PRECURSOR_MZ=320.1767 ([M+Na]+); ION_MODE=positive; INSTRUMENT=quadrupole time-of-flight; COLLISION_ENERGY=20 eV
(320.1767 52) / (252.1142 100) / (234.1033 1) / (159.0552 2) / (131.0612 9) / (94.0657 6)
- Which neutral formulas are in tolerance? C15H27N3OS (0.0 ppm), C8H24FN9S (+5.2 ppm), C16H28NO2P (+5.8 ppm); 13 CHNOPSFCl formulas within 10 ppm
- Which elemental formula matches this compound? C15H27N3OS
- Major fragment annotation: 252.1142 C10H19N3NaOS+; 94.0657 C6H8N+
- What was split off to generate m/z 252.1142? C5H8
- In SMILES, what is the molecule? C=CCN1CCC(NC(=O)N2CCSC(C)C2C)CC1
